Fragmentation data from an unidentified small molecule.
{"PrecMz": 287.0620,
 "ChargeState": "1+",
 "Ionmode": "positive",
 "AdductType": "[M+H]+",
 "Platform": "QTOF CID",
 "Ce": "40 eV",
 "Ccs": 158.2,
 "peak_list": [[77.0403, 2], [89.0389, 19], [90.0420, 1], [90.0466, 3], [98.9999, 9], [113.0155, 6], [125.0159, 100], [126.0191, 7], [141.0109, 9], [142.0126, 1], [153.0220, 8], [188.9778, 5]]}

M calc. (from [M+H]+): 287.0620 - 1.0073 = 286.0547 Da
Elemental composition C12H15ClN2O2S (+1.6 ppm, RDBE 6), picked from 49 formulas within 10 ppm.
Product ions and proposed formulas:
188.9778 C7H6ClO2S+, loss of C5H10N2
125.0159 C7H6Cl+, loss of C5H10N2O2S; chlorobenzyl
113.0155 C6H6Cl+, loss of C6H10N2O2S
89.0389 C7H5+, loss of C5H11ClN2O2S
Assign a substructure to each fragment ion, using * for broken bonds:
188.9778 *S(=O)(=O)c1ccc(C)cc1Cl
125.0159 *c1ccc(C)cc1Cl
113.0155 *c1ccc(*)c(Cl)c1
89.0389 *c1ccc(C)cc1*
Structure: CCC(CC#N)NS(=O)(=O)c1ccc(C)cc1Cl (C12H15ClN2O2S).
